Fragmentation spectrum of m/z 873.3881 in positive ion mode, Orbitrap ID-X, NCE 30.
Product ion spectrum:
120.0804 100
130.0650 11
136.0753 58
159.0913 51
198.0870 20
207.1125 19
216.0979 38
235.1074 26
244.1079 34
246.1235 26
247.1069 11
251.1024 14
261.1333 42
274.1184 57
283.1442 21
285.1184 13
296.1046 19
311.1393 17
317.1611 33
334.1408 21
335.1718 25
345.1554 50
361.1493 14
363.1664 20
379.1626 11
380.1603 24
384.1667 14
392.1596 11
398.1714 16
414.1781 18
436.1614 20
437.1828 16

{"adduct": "[M+H]+", "formula": "C42H52N10O11", "name": "Leucokinin VIII", "smiles": "CC(NC(=O)CN)C(=O)NC(CO)C(=O)NC(Cc1ccccc1)C(=O)NC(Cc1ccc(O)cc1)C(=O)NC(CO)C(=O)NC(Cc1c[nH]c2ccccc12)C(=O)NCC(N)=O"}
